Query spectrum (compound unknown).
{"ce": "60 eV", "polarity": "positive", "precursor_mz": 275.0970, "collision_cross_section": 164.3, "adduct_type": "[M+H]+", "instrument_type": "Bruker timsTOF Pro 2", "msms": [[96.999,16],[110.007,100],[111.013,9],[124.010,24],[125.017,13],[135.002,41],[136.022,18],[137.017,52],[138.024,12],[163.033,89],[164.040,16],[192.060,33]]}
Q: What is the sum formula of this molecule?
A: C13H14N4OS
Q: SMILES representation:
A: CCc1nc(NCc2nocc2C)c2ccsc2n1
Q: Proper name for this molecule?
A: 2-ethyl-N-[(4-methyl-1,2-oxazol-3-yl)methyl]thieno[2,3-d]pyrimidin-4-amine
